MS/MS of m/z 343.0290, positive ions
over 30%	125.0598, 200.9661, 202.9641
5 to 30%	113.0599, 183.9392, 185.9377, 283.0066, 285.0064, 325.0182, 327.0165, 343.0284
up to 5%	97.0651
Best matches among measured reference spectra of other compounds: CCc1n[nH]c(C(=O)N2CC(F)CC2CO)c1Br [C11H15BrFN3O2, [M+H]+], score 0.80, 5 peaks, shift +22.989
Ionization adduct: [M+H]+
Neutral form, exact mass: 342.0215
Q: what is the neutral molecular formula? C13H15BrN2O4
Major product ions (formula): 200.9661 C6H6BrN2O+; 125.0598 C7H9O2+; 113.0599 C6H9O2+
Calc. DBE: 7
Deduced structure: O=C(O)CC1(NC(=O)c2ccc(Br)cn2)CCOCC1
Identity: 2-[4-(5-bromopyridine-2-amido)oxan-4-yl]acetic acid
Instrument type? Bruker timsTOF Pro 2
CE: 20 eV
CCS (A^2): 166.6
